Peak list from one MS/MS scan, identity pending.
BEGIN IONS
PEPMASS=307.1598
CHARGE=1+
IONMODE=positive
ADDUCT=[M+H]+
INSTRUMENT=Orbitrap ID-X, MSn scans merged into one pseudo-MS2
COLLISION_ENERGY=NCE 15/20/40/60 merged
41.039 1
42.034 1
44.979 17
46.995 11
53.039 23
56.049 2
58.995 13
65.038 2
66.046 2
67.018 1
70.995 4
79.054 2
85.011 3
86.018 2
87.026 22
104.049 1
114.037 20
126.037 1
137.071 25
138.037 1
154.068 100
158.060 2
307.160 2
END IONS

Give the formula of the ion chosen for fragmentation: C15H23N4OS+
Interpret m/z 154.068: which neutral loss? C7H11N3O
Provide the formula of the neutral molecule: C15H22N4OS
Sum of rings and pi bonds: 7
Structure, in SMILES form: Cc1nc(C(C)(C)NC(=O)c2c(C)nn(C)c2C)sc1C
